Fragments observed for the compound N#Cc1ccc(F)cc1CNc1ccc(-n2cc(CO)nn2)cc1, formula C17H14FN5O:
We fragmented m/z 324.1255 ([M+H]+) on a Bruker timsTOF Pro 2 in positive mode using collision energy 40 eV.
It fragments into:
144.069,1.00 / 117.057,0.15 / 135.048,0.11 / 143.061,0.07 / 134.040,0.03 / 251.098,0.03 / 116.049,0.02
Collision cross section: 183.9
